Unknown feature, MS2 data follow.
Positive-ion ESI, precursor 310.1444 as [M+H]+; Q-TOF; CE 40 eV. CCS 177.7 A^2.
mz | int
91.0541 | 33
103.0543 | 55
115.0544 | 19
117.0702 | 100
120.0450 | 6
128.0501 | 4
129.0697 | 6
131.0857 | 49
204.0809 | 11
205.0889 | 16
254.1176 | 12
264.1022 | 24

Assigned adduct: [M+H]+. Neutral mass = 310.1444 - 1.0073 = 309.1371 Da.
There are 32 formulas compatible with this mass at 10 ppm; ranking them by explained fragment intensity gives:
C19H19NO3 +2.0 ppm, 100%
C13H20N5O2P +5.4 ppm, 100%
C12H16FN7O2 +7.0 ppm, 100%
Tie-break: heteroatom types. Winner C19H19NO3 (+2.0 ppm, RDBE 11); runner-up C13H20N5O2P needs more element kinds.
Observed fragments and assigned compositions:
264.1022 C17H14NO2+, loss of C2H6O
131.0857 C10H11+, loss of C9H9NO3
117.0702 C9H9+, loss of C10H11NO3
103.0543 C8H7+, loss of C11H13NO3
91.0541 C7H7+, loss of C12H13NO3
The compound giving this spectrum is methyl 4-(1-phenylcyclobutaneamido)benzoate, C19H19NO3, SMILES c1(C(=O)OC)ccc(NC(=O)C2(c3ccccc3)CCC2)cc1.
